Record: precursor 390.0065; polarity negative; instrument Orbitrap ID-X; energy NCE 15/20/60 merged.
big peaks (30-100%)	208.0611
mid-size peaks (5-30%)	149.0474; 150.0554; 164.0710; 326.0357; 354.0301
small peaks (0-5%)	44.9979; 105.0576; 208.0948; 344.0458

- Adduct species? [M+Cl]-
- Candidate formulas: C16H15Cl2NO4 (-2.0 ppm), C10H15ClF4NO4P (+2.2 ppm), C17H10ClF4NO (-4.5 ppm), C11H2F5N9 (+5.0 ppm); 65 CHNOPSFCl formulas within 5 ppm
- Formula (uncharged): C16H15Cl2NO4
- Report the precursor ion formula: C16H15Cl3NO4-
- Which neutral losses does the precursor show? ClH (hydrogen chloride) to 354.0301
- Candidate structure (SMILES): COC(=O)C1=C(C)NC(C)=C(C(=O)O)C1c1cccc(Cl)c1Cl
